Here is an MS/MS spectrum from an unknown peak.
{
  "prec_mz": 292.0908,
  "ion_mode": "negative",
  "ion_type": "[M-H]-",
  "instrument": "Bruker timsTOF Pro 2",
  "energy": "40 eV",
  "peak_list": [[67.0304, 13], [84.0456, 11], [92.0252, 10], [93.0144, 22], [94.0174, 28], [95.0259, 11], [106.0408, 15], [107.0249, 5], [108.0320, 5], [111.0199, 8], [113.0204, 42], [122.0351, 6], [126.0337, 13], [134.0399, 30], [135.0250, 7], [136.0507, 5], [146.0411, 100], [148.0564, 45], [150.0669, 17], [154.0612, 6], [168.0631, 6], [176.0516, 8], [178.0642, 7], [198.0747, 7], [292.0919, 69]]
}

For [M-H]- the neutral molecule weighs 292.0908 + 1.0073 = 293.0981.
Neutral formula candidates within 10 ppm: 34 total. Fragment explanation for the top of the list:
C9H19N5O2S2 +0.2 ppm, 100%
C14H13F2N3O2 +1.7 ppm, 100%
C10H20N3O3PS +6.1 ppm, 100%
C7H10F3N9O +6.9 ppm, 100%
Fragment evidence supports C14H13F2N3O2 and C9H19N5O2S2 equally; accepted formula C14H13F2N3O2 at +1.7 ppm with RDBE 9.
Proposed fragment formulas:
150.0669 C7H8N3O-, loss of C7H4F2O
148.0564 C9H7FN-, loss of C5H5FN2O2
146.0411 C9H5FN-, loss of C5H7FN2O2
134.0399 C8H5FN-, loss of C6H7FN2O2
113.0204 C6H3F2-, loss of C8H9N3O2
94.0174 C4H2N2O-, loss of C10H10F2NO
93.0144 C6H2F-, loss of C8H10FN3O2
Putative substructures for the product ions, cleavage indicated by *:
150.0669 *CCN(C*)C(=O)c1cn[nH]c1
113.0204 *c1ccc(F)cc1F
94.0174 *C(=O)c1cn[nH]c1
Record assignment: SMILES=O=C(c1cn[nH]c1)N1CCOC(c2ccc(F)cc2F)C1; formula=C14H13F2N3O2
